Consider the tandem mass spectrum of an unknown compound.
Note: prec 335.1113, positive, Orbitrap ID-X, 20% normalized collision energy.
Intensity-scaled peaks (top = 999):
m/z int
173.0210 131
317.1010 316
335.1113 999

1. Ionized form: [M+H]+
2. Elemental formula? C16H13F3N4O
3. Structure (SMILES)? CCc1nc2c(NC(=O)c3ccc(C(F)(F)F)cc3)cccn2n1
4. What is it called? N-{2-ETHYL-[1,2,4]TRIAZOLO[1,5-A]PYRIDIN-8-YL}-4-(TRIFLUOROMETHYL)BENZAMIDE
